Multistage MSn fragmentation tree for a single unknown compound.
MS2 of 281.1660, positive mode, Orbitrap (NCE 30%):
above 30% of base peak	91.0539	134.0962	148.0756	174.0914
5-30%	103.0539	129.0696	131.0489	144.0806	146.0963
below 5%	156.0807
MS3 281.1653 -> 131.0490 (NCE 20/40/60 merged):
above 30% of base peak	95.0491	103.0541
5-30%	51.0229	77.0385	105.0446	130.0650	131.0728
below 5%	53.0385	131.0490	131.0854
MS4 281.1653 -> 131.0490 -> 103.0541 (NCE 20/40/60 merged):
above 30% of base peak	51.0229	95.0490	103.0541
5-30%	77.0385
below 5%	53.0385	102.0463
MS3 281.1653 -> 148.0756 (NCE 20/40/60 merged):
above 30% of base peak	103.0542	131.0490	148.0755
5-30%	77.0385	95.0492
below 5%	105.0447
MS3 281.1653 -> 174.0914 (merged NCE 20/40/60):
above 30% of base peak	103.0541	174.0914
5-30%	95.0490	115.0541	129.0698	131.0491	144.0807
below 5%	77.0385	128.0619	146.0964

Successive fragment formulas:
C18H21N2O+ -(C9H14N2)-> C9H7O+ -(CO)-> C8H7+
C18H21N2O+ -(C9H11N)-> C9H10NO+
C18H21N2O+ -(C7H9N)-> C11H12NO+
1. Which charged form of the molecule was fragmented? [M+H]+
2. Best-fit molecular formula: C18H20N2O
3. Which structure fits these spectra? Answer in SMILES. NCCN(Cc1ccccc1)C(=O)C1Cc2ccccc21
